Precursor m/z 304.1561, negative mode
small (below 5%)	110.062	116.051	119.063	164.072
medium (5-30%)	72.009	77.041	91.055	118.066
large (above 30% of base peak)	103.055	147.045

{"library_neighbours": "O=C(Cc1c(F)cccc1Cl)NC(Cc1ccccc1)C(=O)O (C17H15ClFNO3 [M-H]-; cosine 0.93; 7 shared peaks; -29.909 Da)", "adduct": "[M-H]-", "neutral_mass": "305.1627", "candidate_formulas": "C10H23N7O2S (-0.1 ppm), C17H23NO4 (+2.2 ppm), C12H24ClN5O2 (+5.0 ppm), C12H23F4NO3 (+6.5 ppm); 18 CHNOPSFCl formulas within 10 ppm", "formula": "C17H23NO4", "fragments": "147.045 C9H7O2-, 118.066 C8H8N-, 103.055 C8H7-, 91.055 C7H7-, 72.009 C2H2NO2-", "smiles": "CC1CCC(CCC(=O)NC(Cc2ccccc2)C(=O)O)O1", "instrument": "Bruker timsTOF Pro 2", "collision_energy": "60 eV", "ccs": "177.5"}
